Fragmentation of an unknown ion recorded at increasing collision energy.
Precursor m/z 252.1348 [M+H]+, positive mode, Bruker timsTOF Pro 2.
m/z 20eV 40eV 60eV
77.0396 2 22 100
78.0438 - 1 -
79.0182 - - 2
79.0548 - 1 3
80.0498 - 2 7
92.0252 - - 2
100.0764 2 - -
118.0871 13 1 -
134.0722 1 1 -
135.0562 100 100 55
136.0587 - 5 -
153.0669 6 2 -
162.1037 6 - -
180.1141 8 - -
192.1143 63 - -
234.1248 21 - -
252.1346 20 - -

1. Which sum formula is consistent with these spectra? C12H17N3O3
2. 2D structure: CCN(CCC(=O)O)C(=O)c1cc(C2CC2)[nH]n1
3. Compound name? 3-[1-(5-cyclopropyl-1H-pyrazol-3-yl)-N-ethylformamido]propanoic acid
